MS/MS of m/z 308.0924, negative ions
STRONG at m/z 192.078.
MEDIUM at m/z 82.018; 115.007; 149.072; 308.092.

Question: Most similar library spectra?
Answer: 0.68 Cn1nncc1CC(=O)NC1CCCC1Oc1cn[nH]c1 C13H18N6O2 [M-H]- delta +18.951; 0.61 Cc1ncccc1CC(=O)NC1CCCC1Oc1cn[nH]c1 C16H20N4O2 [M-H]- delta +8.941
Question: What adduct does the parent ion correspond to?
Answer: [M-H]-
Question: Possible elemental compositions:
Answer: C13H16ClN5O2 (+1.4 ppm), C7H18ClF2N5O4 (-6.0 ppm), C16H20FNS2 (-7.9 ppm); 47 CHNOPSFCl formulas within 10 ppm
Question: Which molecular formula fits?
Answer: C13H16ClN5O2
Question: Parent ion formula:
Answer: C13H15ClN5O2-
Question: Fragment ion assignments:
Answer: 192.078 C9H10N3O2-; 149.072 C8H9N2O-; 115.007 C4H4ClN2-
Question: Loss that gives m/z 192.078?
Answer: C4H5ClN2
Question: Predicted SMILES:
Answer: Cn1ncc(Cl)c1C(=O)NC1CCCC1Oc1cn[nH]c1
Question: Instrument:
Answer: Bruker timsTOF Pro 2
Question: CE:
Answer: 20 eV
Question: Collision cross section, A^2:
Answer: 168.3
